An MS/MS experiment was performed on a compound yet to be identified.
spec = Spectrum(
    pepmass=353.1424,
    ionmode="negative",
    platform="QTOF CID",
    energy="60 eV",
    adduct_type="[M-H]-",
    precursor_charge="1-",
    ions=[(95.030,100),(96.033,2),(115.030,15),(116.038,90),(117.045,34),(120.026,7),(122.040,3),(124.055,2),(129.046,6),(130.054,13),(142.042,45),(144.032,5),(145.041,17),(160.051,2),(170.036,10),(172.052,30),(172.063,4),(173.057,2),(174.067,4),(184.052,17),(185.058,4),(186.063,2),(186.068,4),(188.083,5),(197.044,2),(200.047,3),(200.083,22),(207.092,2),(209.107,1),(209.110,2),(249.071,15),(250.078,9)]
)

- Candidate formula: C19H19FN4O2
- Top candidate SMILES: CCN(CC(=O)NCc1ccc(F)cc1)C(=O)c1ccc2[nH]cnc2c1
